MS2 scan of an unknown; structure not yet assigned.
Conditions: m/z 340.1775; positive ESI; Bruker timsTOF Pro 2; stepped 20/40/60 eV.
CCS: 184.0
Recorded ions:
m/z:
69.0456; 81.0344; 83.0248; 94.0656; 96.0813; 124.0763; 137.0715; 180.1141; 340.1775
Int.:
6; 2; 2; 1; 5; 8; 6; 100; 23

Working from [M+H]+: M = 340.1775 - 1.0073 = 339.1702 Da.
Of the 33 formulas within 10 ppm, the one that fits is C18H21N5O2 (+2.1 ppm, RDBE 11).
The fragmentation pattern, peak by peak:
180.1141 C9H14N3O+, loss of C9H8N2O
137.0715 C7H9N2O+, loss of C11H13N3O
124.0763 C7H10NO+, loss of C11H12N4O
96.0813 C6H10N+, loss of C12H12N4O2
69.0456 C3H5N2+, loss of C15H17N3O2
Fragment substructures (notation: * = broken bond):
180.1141 *CN1CCCC(c2nc(C)no2)C1
96.0813 *CN1CCCC(*)C1
Candidate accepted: C1CCN(CCC(=O)Nc2ccccc2C#N)CC1c1nc(C)no1, C18H21N5O2.
